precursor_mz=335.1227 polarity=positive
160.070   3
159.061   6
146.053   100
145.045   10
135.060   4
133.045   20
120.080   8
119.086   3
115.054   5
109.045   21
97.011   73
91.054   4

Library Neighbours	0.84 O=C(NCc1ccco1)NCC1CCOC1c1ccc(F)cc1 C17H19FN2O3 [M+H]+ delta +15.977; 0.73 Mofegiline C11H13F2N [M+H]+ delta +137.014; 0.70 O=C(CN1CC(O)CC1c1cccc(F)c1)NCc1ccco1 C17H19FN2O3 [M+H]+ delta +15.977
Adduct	[M+H]+
Candidate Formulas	C17H19FN2O2S (+0.9 ppm), C9H23FN4O4S2 (+2.8 ppm), C9H23N2O9P (+3.9 ppm), C14H17F3N2O4 (+4.1 ppm), C14H23FN2O2S2 (-9.2 ppm); 74 CHNOPSFCl formulas within 10 ppm
Formula	C17H19FN2O2S
Diagnostic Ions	109.045 = fluorobenzyl; 91.054 = benzyl/tropylium
Rdbe	9
Smiles	c1cc(C2OCCC2CNC(=O)NCc2ccsc2)ccc1F
Instrument	Bruker timsTOF Pro 2
Collision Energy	60 eV
Ccs	179.4
